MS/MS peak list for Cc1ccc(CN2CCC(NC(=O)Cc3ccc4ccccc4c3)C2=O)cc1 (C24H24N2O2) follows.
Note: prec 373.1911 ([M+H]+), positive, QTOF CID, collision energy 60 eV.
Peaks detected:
(77.0387;69) (79.0542;76) (103.0546;55) (105.0701;999) (115.0547;95) (141.0705;393)
